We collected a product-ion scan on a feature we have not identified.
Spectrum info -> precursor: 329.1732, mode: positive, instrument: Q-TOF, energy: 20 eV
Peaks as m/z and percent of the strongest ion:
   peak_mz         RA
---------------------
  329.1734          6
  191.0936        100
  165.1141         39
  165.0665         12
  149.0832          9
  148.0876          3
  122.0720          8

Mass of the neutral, [M+H]+ basis: 329.1732 - 1.0073 = 328.1659 Da
Of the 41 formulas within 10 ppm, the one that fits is C16H20N6O2 (+3.5 ppm, RDBE 10).
MS2 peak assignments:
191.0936 C9H11N4O+, loss of C7H10N2O
165.1141 C8H13N4+, loss of C8H8N2O2
165.0665 C8H9N2O2+, loss of C8H12N4
149.0832 C7H9N4+, loss of C9H12N2O2
122.0720 C6H8N3+, loss of C10H13N3O2
Substructure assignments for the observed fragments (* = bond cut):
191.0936 *C(=O)N1CCN(c2ncccn2)CC1
165.1141 *N1CCN(c2ncccn2)CC1
165.0665 *C(=O)Nc1cc(C)cnc1OC
The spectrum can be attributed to N-(2-methoxy-5-methylpyridin-3-yl)-4-(pyrimidin-2-yl)piperazine-1-carboxamide, C16H20N6O2, COc1ncc(C)cc1NC(=O)N1CCN(c2ncccn2)CC1.
